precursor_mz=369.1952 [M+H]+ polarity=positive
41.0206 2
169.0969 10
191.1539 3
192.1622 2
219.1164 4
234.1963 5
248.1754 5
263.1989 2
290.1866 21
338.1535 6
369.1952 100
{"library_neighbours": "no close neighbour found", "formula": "C17H28N4O3S", "fragments": "338.1535 C16H24N3O3S+, 290.1866 C16H24N3O2+, 248.1754 C14H22N3O+, 234.1963 C14H24N3+, 219.1164 C9H19N2O2S+", "smiles": "CN=S1(=O)CCC2(CC1)CN(C(=O)c1nc[nH]c1C(C)(C)C)CCO2", "instrument": "Orbitrap ID-X", "collision_energy": "20% (normalized)"}
